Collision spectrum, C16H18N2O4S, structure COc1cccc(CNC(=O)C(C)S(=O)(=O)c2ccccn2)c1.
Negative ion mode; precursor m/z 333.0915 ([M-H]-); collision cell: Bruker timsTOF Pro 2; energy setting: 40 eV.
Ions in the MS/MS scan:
221.0707 26
213.1032 999
198.0799 693
197.0720 259
184.0771 25
141.9972 104 C5H4NO2S-
107.0502 532 C7H7O-
106.0665 200 C7H8N-
105.0462 124
94.0302 460
92.0271 98 C6H4O-
63.9629 34 O2S-
